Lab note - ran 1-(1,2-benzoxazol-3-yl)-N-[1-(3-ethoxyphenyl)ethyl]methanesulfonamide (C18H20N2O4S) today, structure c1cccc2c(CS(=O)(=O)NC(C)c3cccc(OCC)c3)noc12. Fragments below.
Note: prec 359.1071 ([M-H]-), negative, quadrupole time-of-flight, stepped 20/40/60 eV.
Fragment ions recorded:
106.042 ... 9% = C7H6O-
117.034 ... 8% = C8H5O-
118.029 ... 20% = C7H4NO-
118.042 ... 8% = C8H6O-
119.050 ... 4% = C8H7O-
132.045 ... 4% = C8H6NO-
267.139 ... 21%
268.137 ... 6%
295.145 ... 100%
311.140 ... 7%
359.107 ... 43% = C18H19N2O4S-
